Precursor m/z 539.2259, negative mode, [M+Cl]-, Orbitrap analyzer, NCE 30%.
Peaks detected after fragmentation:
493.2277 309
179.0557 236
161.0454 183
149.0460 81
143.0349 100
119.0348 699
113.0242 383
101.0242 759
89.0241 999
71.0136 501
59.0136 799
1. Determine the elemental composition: C24H40O11
2. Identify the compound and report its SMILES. CC1=CC(=O)CC(C)(C)C1CCC(C)OC1OC(COC2OCC(O)C(O)C2O)C(O)C(O)C1O
3. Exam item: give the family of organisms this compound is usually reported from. Celastraceae
